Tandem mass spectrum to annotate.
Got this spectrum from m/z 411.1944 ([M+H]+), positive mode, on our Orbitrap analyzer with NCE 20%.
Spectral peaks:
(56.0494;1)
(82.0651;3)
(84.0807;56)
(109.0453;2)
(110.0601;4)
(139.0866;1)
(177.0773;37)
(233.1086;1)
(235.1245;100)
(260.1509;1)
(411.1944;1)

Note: [M+H]+ assumed; M = 411.1944 - 1.0073 = 410.1871 Da.
61 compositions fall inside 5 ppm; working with C21H23FN6O2 (+1.1 ppm; RDBE 13).
Identify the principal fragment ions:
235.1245 C13H16FN2O+, loss of C8H8N4O
177.0773 C8H9N4O+, loss of C13H15FN2O
110.0601 C6H8NO+, loss of C15H16FN5O
84.0807 C5H10N+, loss of C16H14FN5O2; tetrahydropyridinium (piperidine type)
Annotation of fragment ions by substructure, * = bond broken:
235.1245 *C1CCN(C(=O)NCc2ccc(F)cc2)CC1
177.0773 *Oc1ncc(-c2cnn(C)c2)cn1
110.0601 *C(=O)N1CCC(*)CC1
84.0807 *C1CCN(*)CC1
We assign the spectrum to N-[(4-fluorophenyl)methyl]-4-{[5-(1-methyl-1H-pyrazol-4-yl)pyrimidin-2-yl]oxy}piperidine-1-carboxamide, formula C21H23FN6O2, SMILES Cn1cc(-c2cnc(OC3CCN(C(=O)NCc4ccc(F)cc4)CC3)nc2)cn1.
